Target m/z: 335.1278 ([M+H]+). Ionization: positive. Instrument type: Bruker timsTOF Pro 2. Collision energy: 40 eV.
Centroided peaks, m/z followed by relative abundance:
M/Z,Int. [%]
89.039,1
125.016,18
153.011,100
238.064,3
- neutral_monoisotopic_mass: 334.1197
- Which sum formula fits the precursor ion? C16H20ClN4O2+
- Top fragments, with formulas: 153.011 C8H6ClO+; 125.016 C7H6Cl+
- The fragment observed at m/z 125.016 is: C7H6Cl+
- Product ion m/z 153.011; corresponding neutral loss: C8H14N4O
- Which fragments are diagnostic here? 125.016 = chlorobenzyl
- Based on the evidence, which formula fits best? C16H19ClN4O2
- Equivalents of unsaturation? 9
- Which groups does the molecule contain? amide; benzene ring; morpholine; aryl chloride
- Molecular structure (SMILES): CCn1cnnc1C1CN(C(=O)c2cccc(C)c2Cl)CCO1
